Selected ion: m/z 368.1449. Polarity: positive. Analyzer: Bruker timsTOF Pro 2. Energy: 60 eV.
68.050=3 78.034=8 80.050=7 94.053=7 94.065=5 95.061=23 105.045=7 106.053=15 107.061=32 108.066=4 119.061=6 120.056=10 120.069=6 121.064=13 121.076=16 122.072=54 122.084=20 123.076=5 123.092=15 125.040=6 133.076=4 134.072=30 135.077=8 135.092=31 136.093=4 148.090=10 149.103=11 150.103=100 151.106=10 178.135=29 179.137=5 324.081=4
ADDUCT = [M+H]+
NEUTRAL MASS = 367.1366
FORMULA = C17H22FN3O3S
FRAGMENTS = 135.092 C8H11N2+, 121.076 C7H9N2+, 107.061 C6H7N2+
SMILES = CCN(CC)c1ccc(CNS(=O)(=O)c2ccc(F)c(OC)c2)cn1
